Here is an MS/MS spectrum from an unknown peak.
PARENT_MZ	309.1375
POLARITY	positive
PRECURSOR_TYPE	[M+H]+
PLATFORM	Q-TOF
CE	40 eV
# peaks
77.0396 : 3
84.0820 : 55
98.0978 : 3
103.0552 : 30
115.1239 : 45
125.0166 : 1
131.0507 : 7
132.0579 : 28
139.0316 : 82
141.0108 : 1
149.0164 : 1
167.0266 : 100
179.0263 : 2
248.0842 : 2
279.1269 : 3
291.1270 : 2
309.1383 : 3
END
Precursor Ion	C16H22ClN2O2+
Diagnostic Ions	77.0396 = phenyl
Formula	C16H21ClN2O2
Rdbe	7
Groups	amide, secondary amine, benzene ring, pyrrolidine, aryl chloride
Smiles	CNCC1CCN(C(=O)C2COc3ccc(Cl)cc3C2)C1
